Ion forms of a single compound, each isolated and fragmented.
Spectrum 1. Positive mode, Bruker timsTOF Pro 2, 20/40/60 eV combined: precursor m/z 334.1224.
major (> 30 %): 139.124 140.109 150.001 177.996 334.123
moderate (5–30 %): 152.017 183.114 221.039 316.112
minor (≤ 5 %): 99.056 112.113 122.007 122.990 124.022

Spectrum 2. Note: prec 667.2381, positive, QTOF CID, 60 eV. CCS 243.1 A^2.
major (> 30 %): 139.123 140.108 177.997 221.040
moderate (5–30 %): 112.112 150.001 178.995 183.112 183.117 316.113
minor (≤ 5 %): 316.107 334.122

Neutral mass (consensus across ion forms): 333.1151 from 334.1224 as [M+H]+, 333.1154 from 667.2381 as [2M+H]+
Based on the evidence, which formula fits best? C16H19N3O3S. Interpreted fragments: from the [2M+H]+ precursor, 183.112 C9H15N2O2+, 177.997 C8H4NO2S+, 150.001 C7H4NOS+, 140.108 C8H14NO+, 139.123 C8H15N2+. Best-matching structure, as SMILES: C1(=O)CCCCCN1CCNC(=O)c1cnc(-c2ccco2)s1. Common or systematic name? 2-(furan-2-yl)-N-[2-(2-oxoazepan-1-yl)ethyl]-1,3-thiazole-5-carboxamide.
